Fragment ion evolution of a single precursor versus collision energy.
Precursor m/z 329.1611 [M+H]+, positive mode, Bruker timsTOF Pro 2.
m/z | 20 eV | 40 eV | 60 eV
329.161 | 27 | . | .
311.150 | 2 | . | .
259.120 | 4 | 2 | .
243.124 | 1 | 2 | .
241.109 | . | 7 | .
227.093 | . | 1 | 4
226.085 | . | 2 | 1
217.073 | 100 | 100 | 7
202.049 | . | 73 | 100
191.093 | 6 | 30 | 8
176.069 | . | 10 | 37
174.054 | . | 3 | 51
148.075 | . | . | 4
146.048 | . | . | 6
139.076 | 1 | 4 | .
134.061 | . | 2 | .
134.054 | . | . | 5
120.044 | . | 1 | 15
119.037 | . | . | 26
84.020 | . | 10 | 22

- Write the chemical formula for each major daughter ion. 217.073 C10H9N4O2+, 191.093 C9H11N4O+, 120.044 C7H6NO+, 119.037 C5H3N4+
- Elemental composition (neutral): C17H20N4O3
- Structure, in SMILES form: C=C(C)C1OCCC1C(=O)Nc1nnc(-c2ccccc2OC)[nH]1
